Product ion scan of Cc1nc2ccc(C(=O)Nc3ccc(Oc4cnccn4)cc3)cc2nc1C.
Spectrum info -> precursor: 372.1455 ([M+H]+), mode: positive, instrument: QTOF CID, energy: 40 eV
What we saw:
ABUNDANT | 157.076 [C10H9N2+], 185.071 [C11H9N2O+]
LESS ABUNDANT | 158.073 [C9H8N3+], 158.084 [C10H10N2+], 159.092 [C10H11N2+]
LOW ABUNDANCE | 118.065, 186.066 [C10H8N3O+], 214.060 [C11H8N3O2+]
CCS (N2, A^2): 193.4
